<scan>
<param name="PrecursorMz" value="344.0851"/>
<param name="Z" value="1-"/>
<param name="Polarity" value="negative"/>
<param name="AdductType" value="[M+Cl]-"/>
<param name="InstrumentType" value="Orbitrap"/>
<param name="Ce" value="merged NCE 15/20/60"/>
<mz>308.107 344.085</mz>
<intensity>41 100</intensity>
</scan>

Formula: C19H16FNO2
Smiles: O=C(NCC(O)c1cccc2ccccc12)c1cccc(F)c1
